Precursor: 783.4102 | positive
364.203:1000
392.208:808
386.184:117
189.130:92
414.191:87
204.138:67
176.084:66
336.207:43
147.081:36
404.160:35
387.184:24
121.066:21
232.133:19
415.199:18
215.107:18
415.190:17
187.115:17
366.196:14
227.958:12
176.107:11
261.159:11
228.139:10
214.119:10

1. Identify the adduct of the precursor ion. [2M+H]+
2. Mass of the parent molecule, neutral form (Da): 391.2008
3. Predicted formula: C22H25N5O2
4. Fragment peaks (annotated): 392.208 C22H26N5O2+, 204.138 C13H18NO+, 147.081 C10H11O+
5. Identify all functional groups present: amide, methoxy, benzene ring, pyrrolidine
6. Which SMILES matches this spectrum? COc1cccc(C2CCN(C(=O)Cn3nnc(-c4ccccc4)n3)C2(C)C)c1
7. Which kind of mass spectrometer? Bruker timsTOF Pro 2
8. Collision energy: 20/40/60 eV combined
9. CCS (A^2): 274.6
